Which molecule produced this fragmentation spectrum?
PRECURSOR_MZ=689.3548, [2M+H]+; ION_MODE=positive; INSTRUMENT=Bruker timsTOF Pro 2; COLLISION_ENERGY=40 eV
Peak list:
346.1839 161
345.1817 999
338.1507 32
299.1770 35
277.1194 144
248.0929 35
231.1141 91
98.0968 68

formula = C19H24N2O4
smiles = C1(N2CC(C(=O)NC(Cc3ccccc3)C(=O)O)CC2=O)CCCC1
